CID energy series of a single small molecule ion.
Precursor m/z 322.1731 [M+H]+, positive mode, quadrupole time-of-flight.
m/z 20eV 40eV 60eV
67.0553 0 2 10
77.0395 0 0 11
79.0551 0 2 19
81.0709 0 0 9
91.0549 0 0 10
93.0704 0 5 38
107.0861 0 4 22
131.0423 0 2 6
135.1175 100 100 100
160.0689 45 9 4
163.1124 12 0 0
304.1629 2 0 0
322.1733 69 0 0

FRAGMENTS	163.1124 C11H15O+; 160.0689 C6H8F2N3+; 107.0861 C8H11+; 93.0704 C7H9+
FORMULA	C17H21F2N3O
NAME	N-{[4-(difluoromethyl)pyrimidin-2-yl]methyl}adamantane-2-carboxamide
SMILES	O=C(NCc1nccc(C(F)F)n1)C1C2CC3CC(C2)CC1C3
